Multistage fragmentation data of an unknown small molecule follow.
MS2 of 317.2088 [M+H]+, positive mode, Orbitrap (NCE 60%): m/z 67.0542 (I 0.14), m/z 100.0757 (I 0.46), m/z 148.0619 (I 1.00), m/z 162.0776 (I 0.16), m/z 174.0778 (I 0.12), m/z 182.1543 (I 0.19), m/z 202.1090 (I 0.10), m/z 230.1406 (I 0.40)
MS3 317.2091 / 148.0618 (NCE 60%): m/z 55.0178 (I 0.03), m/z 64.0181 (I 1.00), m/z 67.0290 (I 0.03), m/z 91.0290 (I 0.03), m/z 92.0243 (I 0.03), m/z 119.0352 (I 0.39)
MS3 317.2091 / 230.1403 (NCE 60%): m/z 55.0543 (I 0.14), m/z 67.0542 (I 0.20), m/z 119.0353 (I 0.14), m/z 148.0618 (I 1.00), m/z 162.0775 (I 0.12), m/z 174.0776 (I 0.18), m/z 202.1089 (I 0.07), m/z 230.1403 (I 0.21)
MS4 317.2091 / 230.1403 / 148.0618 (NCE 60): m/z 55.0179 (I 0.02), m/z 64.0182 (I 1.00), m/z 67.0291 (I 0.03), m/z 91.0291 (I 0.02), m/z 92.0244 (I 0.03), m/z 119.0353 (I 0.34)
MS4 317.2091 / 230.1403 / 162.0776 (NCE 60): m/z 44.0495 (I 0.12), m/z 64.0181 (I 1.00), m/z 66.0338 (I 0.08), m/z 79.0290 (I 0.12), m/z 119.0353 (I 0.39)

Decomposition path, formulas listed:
C16H25N6O+, minus C10H19NO gives C6H6N5+
C16H25N6O+, minus C4H9NO gives C12H16N5+, minus C6H10 gives C6H6N5+
C16H25N6O+, minus C4H9NO gives C12H16N5+, minus C5H8 gives C7H8N5+
Question: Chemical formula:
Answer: C16H24N6O
Question: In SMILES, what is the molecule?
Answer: c12ncnc(N3CCC(CCN4CCOCC4)CC3)c1cn[nH]2
